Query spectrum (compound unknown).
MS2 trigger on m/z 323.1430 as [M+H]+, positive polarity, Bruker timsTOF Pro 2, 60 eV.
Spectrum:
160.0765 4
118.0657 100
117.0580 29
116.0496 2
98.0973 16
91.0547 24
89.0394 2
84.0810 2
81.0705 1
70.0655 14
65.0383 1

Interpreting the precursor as [M+H]+ gives M = 323.1430 - 1.0073, i.e. 322.1357 Da.
Mass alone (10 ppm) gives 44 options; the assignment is C16H22N2O3S, error +1.9 ppm, RDBE 7.
Assign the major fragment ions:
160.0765 C10H10NO+, loss of C6H13NO2S
118.0657 C8H8N+, loss of C8H15NO3S
117.0580 C8H7N+, loss of C8H16NO3S
98.0973 C6H12N+, loss of C10H11NO3S
91.0547 C7H7+, loss of C9H16N2O3S; benzyl/tropylium
70.0655 C4H8N+, loss of C12H15NO3S
We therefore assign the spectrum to CC(=O)N1CCc2ccc(S(=O)(=O)N3CCCCCC3)cc21, a compound of formula C16H22N2O3S.
